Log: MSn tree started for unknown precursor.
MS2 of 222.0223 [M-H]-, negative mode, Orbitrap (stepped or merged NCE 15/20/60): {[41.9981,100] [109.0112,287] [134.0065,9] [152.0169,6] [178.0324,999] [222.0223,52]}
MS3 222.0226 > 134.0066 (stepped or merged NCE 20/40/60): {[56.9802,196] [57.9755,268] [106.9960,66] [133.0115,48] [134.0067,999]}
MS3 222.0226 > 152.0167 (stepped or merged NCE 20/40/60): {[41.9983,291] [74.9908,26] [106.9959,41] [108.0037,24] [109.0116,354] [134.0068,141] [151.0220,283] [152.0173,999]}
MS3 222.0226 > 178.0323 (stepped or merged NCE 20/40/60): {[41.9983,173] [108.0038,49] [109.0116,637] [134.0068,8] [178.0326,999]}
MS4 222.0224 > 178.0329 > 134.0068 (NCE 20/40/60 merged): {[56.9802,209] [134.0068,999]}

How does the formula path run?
C10H8NO3S- -(C3H4O3)-> C7H4NS-
C10H8NO3S- -(C3H2O2)-> C7H6NOS-
C10H8NO3S- -(CO2)-> C9H8NOS- -(C2H4O)-> C7H4NS-
- what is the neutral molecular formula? C10H9NO3S
- Structure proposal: n1(C(C)C(=O)O)sc2ccccc2c1=O
